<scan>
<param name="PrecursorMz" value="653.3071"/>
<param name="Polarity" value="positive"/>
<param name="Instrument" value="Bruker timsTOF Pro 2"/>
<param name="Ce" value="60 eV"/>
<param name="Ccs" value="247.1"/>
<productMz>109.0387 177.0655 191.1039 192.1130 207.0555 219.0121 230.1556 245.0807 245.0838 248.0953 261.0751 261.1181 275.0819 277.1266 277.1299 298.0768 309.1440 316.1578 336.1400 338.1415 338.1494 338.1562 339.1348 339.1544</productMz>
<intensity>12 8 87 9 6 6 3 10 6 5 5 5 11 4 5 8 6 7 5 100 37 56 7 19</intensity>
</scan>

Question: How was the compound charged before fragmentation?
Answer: [2M+Na]+
Question: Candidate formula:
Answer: C17H21N3O3
Question: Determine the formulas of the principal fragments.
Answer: 109.0387 C5H5N2O+
Question: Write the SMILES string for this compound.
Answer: C=CCc1cc(CNC(=O)c2cnn(C)c2)cc(OC)c1OC
Question: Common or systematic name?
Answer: N-{[3,4-dimethoxy-5-(prop-2-en-1-yl)phenyl]methyl}-1-methyl-1H-pyrazole-4-carboxamide
